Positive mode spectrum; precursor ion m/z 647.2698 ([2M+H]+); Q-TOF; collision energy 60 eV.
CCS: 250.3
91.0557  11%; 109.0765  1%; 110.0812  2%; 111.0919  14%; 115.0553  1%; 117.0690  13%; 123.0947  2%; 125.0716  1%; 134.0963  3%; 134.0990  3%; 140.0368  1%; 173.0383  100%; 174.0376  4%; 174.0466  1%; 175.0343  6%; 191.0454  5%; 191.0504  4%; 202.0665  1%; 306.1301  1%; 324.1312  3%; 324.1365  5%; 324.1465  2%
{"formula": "C15H21N3O3S", "diagnostic_ions": "91.0557 = benzyl/tropylium", "groups": "alcohol, sulfonamide, benzene ring, pyrazole", "smiles": "Cc1nn(C)c(C)c1S(=O)(=O)NCC(O)Cc1ccccc1"}
